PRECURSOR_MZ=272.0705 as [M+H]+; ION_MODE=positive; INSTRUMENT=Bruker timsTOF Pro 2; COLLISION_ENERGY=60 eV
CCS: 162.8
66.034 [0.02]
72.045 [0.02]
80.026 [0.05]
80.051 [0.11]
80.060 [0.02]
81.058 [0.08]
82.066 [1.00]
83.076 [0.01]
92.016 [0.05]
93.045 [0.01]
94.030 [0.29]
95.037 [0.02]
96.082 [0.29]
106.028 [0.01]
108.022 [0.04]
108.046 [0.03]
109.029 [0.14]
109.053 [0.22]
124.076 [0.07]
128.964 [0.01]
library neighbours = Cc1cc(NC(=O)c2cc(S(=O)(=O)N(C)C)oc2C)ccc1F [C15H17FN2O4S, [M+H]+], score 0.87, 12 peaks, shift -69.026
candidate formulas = C10H10F5NO2 (+0.2 ppm), C9H11FN5O2P (-0.8 ppm), C10H13N3O4S (+2.0 ppm), C12H14ClNO4 (+7.7 ppm), C10H14ClN5S (-9.7 ppm); 36 CHNOPSFCl formulas within 10 ppm
formula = C10H13N3O4S
smiles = Cc1noc(-c2cc(S(=O)(=O)N(C)C)oc2C)n1
